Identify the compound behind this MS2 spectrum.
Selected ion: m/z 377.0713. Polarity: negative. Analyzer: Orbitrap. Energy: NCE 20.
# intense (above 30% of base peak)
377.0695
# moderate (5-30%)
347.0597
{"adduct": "[M+HCOO]-", "neutral_mass": "332.0732", "precursor_ion": "C19H13N4O3S-", "formula": "C18H12N4OS", "rdbe": "15", "class": "Pteridines and derivatives", "groups": "benzene ring, pyrimidine", "smiles": "O=c1[nH]c(=S)[nH]c2nc(-c3ccccc3)c(-c3ccccc3)nc12", "name": "SCR7 pyrazine"}
